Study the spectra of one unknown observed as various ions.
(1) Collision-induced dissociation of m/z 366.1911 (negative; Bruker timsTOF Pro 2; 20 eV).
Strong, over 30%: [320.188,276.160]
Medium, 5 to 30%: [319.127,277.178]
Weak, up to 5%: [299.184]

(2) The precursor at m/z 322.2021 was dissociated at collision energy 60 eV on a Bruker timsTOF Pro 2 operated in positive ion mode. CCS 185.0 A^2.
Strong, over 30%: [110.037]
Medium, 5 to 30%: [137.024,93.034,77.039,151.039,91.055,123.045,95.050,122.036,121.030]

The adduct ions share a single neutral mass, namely 321.1929 from 366.1911 as [M+HCOO]-; 321.1948 from 322.2021 as [M+H]+.
Question: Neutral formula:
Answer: C18H27NO4
Question: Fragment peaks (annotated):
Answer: from the [M+HCOO]- precursor, 320.188 C18H26NO4-, 276.160 C16H22NO3-
Question: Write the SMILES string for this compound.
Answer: C1CCCC(NC(=O)c2ccc(OC)c(OCCO)c2)CCC1
